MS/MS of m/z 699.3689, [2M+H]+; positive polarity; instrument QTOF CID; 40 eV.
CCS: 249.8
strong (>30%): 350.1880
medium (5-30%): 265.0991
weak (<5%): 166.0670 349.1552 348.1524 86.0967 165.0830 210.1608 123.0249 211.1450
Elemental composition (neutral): C18H24FN3O3. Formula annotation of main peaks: 350.1880 C18H25FN3O3+. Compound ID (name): 2-fluoro-N-(2-{[1-(2-methylpropyl)-5-oxopyrrolidin-3-yl]formamido}ethyl)benzamide. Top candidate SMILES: CC(C)CN1CC(C(=O)NCCNC(=O)c2ccccc2F)CC1=O.
